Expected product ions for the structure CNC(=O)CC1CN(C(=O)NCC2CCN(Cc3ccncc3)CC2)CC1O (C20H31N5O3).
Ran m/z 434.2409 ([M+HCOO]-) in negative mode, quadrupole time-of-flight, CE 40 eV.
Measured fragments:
mass/charge | RA | ion
139.087 | 36.5 | C7H11N2O-
155.083 | 8.1 | C7H11N2O2-
157.098 | 100.0 | C7H13N2O2-
CCS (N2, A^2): 214.0
